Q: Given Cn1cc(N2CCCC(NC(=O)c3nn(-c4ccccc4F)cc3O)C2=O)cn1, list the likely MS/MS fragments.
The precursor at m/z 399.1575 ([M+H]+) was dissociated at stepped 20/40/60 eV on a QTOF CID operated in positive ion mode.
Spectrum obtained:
108.0561 (7)(C5H6N3+) 122.0405 (18) 150.1032 (100) 178.0989 (7) 195.1246 (9) 205.0413 (66)(C10H6FN2O2+) 381.1476 (13)(C19H18FN6O2+) 399.1583 (56)(C19H20FN6O3+)
